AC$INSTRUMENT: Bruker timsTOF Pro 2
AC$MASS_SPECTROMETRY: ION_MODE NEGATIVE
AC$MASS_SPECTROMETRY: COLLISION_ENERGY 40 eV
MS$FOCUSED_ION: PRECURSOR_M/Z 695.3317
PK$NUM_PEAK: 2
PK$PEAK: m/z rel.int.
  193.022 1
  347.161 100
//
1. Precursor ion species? [2M-H]-
2. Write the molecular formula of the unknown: C18H24N2O5
3. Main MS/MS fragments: 347.161 C18H23N2O5-
